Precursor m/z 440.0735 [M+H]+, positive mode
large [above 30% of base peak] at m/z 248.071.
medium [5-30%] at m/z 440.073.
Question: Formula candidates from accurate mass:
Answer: C21H17N3O4S2 (+0.4 ppm), C14H22F4NO4PS2 (-0.4 ppm), C16H18ClF3N3O4P (-3.0 ppm); 151 CHNOPSFCl formulas within 5 ppm
Question: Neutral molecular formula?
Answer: C21H17N3O4S2
Question: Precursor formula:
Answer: C21H18N3O4S2+
Question: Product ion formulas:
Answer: 248.071 C16H10NO2+
Question: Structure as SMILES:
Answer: c1cccc(-c2cnc(-c3ccccc3C(=O)NCc3ccc(S(N)(=O)=O)s3)o2)c1
Question: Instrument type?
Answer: Orbitrap ID-X
Question: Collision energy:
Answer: 15% (normalized)
